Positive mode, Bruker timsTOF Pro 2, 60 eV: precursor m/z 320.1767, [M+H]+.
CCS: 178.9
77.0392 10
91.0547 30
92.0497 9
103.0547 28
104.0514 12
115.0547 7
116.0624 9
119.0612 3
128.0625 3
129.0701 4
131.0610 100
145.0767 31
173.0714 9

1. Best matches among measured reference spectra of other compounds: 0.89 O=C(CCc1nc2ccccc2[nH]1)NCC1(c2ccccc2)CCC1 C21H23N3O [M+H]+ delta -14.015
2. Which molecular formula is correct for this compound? C20H21N3O
3. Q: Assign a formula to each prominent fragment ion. 145.0767 C9H9N2+, 131.0610 C8H7N2+, 104.0514 C7H6N+, 103.0547 C8H7+, 91.0547 C7H7+
4. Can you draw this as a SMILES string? O=C(CCc1nc2ccccc2[nH]1)NCC1(c2ccccc2)CC1
